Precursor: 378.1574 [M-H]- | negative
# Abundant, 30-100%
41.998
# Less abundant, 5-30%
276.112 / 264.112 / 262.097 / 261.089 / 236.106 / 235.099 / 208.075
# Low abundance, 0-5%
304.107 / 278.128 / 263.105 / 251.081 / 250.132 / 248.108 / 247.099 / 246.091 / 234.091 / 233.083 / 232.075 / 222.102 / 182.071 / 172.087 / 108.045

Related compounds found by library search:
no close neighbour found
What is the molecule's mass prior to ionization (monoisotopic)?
379.1644
Formula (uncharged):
C20H21N5O3
Give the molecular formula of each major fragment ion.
247.099 C15H11N4-, 235.099 C14H11N4-, 41.998 CNO-
Predicted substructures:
amide, imide, urea, benzene ring, pyrazole, pyrimidine
Molecular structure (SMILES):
CNC(=O)NC(=O)Cn1c2c(c(=O)n3nc(-c4cccc(C)c4)cc13)CCC2
MS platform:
Orbitrap ID-X
CE:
NCE 60
